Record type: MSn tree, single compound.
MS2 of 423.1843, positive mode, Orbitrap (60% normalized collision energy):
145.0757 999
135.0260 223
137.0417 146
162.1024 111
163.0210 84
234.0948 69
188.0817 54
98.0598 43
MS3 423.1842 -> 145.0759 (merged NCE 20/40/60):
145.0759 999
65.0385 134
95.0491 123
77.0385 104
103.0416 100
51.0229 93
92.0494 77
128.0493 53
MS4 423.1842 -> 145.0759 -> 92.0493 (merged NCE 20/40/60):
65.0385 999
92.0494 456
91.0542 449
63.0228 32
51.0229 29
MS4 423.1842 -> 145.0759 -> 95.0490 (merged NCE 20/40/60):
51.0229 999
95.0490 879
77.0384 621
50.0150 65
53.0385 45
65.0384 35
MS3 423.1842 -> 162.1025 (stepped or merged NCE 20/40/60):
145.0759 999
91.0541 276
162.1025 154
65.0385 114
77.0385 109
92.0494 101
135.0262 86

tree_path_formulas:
C23H27N4O2S+ -(C14H18N2O2S)-> C9H9N2+ -(C3H3N)-> C6H6N+
C23H27N4O2S+ -(C14H15NO2S)-> C9H12N3+
ADDUCT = [M+H]+
FORMULA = C23H26N4O2S
SMILES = Cn1c(CNC(=O)C2CCc3sc(C(=O)N4CCCC4)cc3C2)nc2ccccc21
